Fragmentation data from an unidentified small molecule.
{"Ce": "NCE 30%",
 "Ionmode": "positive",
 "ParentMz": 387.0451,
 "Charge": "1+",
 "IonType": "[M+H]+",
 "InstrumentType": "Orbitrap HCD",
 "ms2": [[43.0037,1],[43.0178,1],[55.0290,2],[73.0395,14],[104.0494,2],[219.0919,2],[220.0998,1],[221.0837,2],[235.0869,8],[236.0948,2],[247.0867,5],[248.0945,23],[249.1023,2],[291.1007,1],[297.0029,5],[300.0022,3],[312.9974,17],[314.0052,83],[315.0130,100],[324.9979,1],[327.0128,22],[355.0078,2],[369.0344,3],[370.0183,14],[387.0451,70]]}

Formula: C17H15BrN4O2
Rdbe: 12
Groups: amide; benzene ring; pyrazole; aryl bromide
Smiles: NNC(=O)COc1ccc(Br)cc1-c1ccnn1-c1ccccc1
